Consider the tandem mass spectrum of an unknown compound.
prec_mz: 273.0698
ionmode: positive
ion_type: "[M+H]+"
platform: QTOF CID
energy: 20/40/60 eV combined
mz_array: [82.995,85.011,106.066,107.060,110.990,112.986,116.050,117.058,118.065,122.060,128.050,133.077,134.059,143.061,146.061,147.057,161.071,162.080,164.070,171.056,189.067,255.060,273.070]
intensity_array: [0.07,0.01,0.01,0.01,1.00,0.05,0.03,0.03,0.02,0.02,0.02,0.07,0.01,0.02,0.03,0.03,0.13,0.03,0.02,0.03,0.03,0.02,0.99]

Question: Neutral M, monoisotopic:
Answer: 272.0619
Question: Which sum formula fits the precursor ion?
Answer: C14H13N2O2S+
Question: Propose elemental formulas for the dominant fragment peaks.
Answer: 161.071 C9H9N2O+, 110.990 C5H3OS+, 82.995 C4H3S+
Question: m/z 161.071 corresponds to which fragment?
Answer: C9H9N2O+
Question: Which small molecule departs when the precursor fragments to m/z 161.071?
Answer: C5H4OS
Question: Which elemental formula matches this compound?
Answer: C14H12N2O2S
Question: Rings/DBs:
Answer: 10
Question: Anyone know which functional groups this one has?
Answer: amide, lactam, benzene ring, thiophene
Question: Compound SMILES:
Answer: O=C1CCc2cc(NC(=O)c3cccs3)ccc2N1
